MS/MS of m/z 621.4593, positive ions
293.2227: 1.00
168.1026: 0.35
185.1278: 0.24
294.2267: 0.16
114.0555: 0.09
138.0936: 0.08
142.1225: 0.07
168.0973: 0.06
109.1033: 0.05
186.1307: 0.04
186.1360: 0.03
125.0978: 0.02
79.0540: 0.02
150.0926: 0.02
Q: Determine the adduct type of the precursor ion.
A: [2M+H]+
Q: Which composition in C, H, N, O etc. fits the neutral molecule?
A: C17H30N2O3
Q: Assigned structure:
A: N1(C(=O)NC2CCC(O)(CC)CC2)CCC2(CCCOC2)C1
Q: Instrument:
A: Bruker timsTOF Pro 2
Q: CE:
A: 60 eV
Q: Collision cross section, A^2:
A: 261.0
